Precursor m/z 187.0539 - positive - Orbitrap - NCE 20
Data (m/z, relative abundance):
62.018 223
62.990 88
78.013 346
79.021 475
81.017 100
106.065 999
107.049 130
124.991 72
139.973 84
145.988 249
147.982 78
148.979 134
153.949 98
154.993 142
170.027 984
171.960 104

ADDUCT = [M+H]+
FORMULA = C7H10N2O2S
NAME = mafenide
SMILES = c1(CN)ccc(S(N)(=O)=O)cc1
